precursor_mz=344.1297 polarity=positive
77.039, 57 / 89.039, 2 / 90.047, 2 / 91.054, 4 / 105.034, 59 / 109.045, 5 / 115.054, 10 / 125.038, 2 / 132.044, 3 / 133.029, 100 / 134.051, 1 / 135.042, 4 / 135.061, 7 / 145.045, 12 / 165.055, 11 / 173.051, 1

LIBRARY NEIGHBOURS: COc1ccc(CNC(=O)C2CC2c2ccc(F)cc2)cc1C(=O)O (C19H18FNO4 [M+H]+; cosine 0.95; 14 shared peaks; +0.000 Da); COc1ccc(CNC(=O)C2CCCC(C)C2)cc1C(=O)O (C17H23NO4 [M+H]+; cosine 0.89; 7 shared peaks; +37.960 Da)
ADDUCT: [M+H]+
FORMULA: C19H18FNO4
FRAGMENTS: 165.055 C9H9O3+; 145.045 C10H6F+; 133.029 C8H5O2+; 105.034 C7H5O+; 77.039 C6H5+
NAME: 5-({[2-(3-fluorophenyl)cyclopropyl]formamido}methyl)-2-methoxybenzoic acid
SMILES: COc1ccc(CNC(=O)C2CC2c2cccc(F)c2)cc1C(=O)O
INSTRUMENT: Bruker timsTOF Pro 2
COLLISION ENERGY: 60 eV
CCS: 187.1
